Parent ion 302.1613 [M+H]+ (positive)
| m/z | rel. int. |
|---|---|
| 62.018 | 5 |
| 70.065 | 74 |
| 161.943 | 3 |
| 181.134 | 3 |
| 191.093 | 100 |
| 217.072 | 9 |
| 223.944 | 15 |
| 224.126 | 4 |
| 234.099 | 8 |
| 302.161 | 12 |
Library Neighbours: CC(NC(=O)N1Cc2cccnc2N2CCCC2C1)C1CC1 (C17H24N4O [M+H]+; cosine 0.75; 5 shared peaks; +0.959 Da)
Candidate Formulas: C7H21ClFN9O (-0.5 ppm), C15H19N5O2 (+0.5 ppm), C12H23ClF3N3 (+2.5 ppm), C10H22F3N5S (-2.6 ppm); 12 CHNOPSFCl formulas within 5 ppm
Formula: C15H19N5O2
Fragments: 217.072 C10H9N4O2+; 191.093 C9H11N4O+; 70.065 C4H8N+
Groups: nitrile; urea; pyrrolidine
Smiles: N#Cc1nccnc1OC1CCN(C(=O)NC2CCCC2)C1
Instrument: Orbitrap ID-X
Collision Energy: NCE 20
